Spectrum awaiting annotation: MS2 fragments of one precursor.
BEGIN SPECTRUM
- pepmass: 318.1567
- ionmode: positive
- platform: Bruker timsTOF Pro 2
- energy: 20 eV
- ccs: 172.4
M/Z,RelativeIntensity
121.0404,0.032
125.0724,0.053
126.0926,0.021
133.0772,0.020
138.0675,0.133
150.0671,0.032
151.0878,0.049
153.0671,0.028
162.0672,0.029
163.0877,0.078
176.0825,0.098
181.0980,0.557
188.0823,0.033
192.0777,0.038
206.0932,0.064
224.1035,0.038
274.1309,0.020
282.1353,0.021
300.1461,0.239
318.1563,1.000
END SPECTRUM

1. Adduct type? [M+H]+
2. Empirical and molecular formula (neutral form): C15H19N5O3
3. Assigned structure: CCn1cc(OC2COCC2NC(=O)c2ccc(C)nn2)cn1
